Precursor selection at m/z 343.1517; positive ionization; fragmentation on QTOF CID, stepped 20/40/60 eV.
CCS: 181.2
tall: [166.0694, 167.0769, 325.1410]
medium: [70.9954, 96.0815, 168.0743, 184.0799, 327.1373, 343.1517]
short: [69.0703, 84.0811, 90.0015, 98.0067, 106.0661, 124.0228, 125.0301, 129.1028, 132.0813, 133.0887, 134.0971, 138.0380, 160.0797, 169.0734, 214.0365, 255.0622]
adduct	[M+H]+
neutral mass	342.1436
formula	C16H26N2O2S2
neutral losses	H2O (water) to 325.1410
groups	amide; thiazole
name	2-[(2-cyclopentyl-1,3-thiazol-4-yl)methanesulfinyl]-N-(2-methylbutan-2-yl)acetamide
smiles	CCC(C)(C)NC(=O)CS(=O)Cc1csc(C2CCCC2)n1
